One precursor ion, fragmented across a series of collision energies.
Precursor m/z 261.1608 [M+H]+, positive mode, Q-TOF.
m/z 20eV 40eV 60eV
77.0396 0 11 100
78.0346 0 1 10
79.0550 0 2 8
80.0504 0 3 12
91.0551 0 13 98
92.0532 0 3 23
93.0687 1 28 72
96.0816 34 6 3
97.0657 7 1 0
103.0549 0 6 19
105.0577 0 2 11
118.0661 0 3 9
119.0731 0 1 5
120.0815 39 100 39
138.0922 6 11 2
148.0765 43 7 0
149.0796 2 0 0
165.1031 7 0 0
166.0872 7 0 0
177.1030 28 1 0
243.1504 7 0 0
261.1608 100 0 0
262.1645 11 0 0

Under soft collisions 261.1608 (C15H21N2O2+) leads; under hard collisions 77.0396 (C6H5+) leads.
{"fragments": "177.1030 C10H13N2O+, 148.0765 C9H10NO+, 120.0815 C8H10N+, 105.0577 C7H7N+, 103.0549 C8H7+, 96.0816 C6H10N+, 91.0551 C7H7+, 80.0504 C5H6N+", "formula": "C15H20N2O2", "smiles": "CC(C)c1ccc(C(=O)N2CCC23CCOC3)nc1", "name": "1-[5-(propan-2-yl)pyridine-2-carbonyl]-6-oxa-1-azaspiro[3.4]octane"}
